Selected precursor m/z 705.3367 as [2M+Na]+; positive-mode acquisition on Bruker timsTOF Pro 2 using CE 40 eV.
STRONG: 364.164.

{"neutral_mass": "341.1739", "formula": "C19H23N3O3", "fragments": "364.164 C19H23N3NaO3+"}
